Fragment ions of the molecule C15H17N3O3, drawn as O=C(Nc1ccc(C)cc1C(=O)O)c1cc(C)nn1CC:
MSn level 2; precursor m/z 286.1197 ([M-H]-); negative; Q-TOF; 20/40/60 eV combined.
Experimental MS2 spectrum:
mz,intensity,formula
68.051,4,
81.046,100,C4H5N2-
109.078,15,C6H9N2-
214.099,14,C12H12N3O-
242.130,91,C14H16N3O-
286.120,71,C15H16N3O3-
CCS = 172.7
